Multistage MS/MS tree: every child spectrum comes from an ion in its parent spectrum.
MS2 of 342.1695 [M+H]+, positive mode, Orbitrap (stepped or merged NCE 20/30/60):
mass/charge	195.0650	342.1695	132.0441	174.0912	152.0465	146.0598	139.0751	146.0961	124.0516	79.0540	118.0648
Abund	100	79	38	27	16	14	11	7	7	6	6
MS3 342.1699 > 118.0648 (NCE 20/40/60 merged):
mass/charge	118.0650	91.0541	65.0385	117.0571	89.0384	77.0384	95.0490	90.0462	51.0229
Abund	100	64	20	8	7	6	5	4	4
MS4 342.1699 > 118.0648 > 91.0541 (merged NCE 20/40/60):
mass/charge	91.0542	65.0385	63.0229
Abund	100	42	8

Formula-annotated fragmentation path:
C20H24NO4+ -(C12H16O4)-> C8H8N+ -(CHN)-> C7H7+
- Provide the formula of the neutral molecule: C20H23NO4
- Any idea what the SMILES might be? COc1cc(C(=O)N2c3ccccc3CCC2C)cc(OC)c1OC
- So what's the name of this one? 2-methyl-1-(3,4,5-trimethoxybenzoyl)-1,2,3,4-tetrahydroquinoline
